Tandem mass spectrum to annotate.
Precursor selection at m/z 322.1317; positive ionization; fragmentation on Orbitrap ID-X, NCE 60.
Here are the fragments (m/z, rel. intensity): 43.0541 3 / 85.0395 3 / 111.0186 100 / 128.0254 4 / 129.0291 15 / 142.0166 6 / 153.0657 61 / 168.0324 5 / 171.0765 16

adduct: [M+H]+
neutral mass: 321.1244
formula: C16H20ClN3O2
smiles: O=C(Nc1ccccc1Cl)c1cn(CCC)nc1OCCC
